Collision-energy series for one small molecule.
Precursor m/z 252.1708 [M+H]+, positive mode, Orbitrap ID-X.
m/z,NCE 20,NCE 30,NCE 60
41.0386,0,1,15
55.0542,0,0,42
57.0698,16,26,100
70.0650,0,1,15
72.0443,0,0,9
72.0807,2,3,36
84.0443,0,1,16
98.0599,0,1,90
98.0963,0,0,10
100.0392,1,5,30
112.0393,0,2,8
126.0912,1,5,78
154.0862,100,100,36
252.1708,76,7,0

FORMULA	C13H21N3O2
SMILES	CC(C)(C)c1noc(CCC(=O)N2CCCC2)n1
